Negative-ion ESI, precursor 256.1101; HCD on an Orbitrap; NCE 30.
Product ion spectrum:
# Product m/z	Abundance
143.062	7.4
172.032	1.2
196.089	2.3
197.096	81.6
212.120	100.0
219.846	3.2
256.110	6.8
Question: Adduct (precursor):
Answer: [M-H]-
Question: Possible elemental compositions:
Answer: C9H18F3N3S (+0.1 ppm), C8H21Cl2N5 (-0.1 ppm), C12H20NO3P (-2.7 ppm), C13H20ClNO2 (-3.4 ppm), C14H15N3O2 (+3.7 ppm); 8 CHNOPSFCl formulas within 5 ppm
Question: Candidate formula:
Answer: C14H15N3O2
Question: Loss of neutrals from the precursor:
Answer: CO2 (carbon dioxide) to 212.120
Question: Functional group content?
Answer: carboxylic acid, pyridine, pyrazole
Question: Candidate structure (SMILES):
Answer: Cn1nc(C2CC2)c2c(C(=O)O)cc(C3CC3)nc21
